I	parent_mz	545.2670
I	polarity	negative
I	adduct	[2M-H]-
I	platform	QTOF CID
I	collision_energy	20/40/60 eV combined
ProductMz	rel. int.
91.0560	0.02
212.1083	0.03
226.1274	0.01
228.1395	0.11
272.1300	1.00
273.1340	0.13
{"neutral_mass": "273.1365", "formula": "C16H19NO3", "fragments": "272.1300 C16H18NO3-; 228.1395 C15H18NO-", "smiles": "Cc1ccccc1C(=O)N1CCC2(CC1)CC2C(=O)O"}
